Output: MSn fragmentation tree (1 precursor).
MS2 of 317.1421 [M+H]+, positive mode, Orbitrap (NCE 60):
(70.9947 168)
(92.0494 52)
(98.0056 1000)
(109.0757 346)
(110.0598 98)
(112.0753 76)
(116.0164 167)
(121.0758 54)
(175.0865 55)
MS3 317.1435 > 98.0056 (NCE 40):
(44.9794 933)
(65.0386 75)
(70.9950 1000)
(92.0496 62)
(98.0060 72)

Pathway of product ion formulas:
C16H21N4OS+ -(C12H17N3O)-> C4H4NS+
FORMULA: C16H20N4OS
SMILES: Cc1cccc(NC(=O)C2CCCN(Cc3cscn3)C2)n1
